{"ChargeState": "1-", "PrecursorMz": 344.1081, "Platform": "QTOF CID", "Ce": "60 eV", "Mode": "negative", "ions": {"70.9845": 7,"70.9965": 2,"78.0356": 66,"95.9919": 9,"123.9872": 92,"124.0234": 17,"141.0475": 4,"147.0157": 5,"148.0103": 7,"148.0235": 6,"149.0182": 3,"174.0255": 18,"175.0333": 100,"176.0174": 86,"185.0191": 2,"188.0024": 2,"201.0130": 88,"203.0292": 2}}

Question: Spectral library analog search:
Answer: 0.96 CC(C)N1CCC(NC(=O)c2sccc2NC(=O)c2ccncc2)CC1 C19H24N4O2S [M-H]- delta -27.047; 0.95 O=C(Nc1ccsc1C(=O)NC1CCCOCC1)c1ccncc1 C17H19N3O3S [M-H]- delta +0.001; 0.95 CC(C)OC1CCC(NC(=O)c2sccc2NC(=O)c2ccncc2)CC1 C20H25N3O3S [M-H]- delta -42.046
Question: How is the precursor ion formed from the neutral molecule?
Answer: [M-H]-
Question: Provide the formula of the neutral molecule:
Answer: C17H19N3O3S
Question: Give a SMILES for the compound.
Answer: O=C(Nc1ccsc1C(=O)NCC1CCCCO1)c1ccncc1
